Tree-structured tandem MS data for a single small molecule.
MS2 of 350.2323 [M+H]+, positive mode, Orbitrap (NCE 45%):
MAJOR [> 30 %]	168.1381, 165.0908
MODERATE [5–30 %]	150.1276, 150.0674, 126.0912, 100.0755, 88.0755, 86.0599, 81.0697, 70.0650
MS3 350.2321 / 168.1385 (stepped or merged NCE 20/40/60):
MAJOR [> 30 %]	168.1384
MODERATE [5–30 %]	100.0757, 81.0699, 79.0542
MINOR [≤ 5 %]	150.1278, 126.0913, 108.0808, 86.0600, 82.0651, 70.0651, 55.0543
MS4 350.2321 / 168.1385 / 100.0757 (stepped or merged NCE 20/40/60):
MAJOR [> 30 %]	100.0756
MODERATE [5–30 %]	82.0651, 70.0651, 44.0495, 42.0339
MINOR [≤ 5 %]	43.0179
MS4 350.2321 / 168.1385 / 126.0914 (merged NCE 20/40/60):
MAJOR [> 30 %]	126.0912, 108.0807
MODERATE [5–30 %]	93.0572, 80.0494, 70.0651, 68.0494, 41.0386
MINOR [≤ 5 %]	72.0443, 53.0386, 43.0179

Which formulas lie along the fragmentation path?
C20H32NO4+, minus C10H14O3 gives C10H18NO+, minus C5H8 gives C5H10NO+
C20H32NO4+, minus C10H14O3 gives C10H18NO+, minus C3H6 gives C7H12NO+
{"formula": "C20H31NO4", "name": "Vernakalant", "smiles": "C1C(O)CCN1C1CCCCC1OCCc1ccc(OC)c(OC)c1"}
